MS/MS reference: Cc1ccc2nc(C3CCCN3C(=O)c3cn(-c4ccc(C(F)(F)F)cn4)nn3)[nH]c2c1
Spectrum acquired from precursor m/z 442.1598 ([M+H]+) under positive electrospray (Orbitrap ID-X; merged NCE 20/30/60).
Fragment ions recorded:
strong, > 30 %: 70.065 [C4H8N+]	133.076 [C8H9N2+]	164.032	170.084	185.107 [C12H13N2+]	282.085	442.159 [C21H19F3N7O+]. medium, 5–30 %: 345.096.
